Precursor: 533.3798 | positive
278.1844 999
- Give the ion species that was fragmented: [2M+Na]+
- Give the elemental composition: C13H25N3O2
- Formula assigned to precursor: C26H50N6NaO4+
- Which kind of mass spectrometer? Bruker timsTOF Pro 2
- CE: 40 eV
- CCS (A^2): 232.9
